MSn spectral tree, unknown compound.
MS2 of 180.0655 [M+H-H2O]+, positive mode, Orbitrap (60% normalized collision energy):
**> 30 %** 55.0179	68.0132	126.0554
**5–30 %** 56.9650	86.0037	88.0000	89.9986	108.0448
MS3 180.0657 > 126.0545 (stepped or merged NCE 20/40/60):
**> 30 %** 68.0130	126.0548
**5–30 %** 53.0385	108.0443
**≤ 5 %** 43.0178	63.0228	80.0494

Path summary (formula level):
C9H10NO3+ -(C3H2O)-> C6H8NO2+
Question: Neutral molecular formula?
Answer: C9H11NO4
Question: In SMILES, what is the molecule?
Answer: Cc1cc(O)cc(=O)n1CCC(=O)O
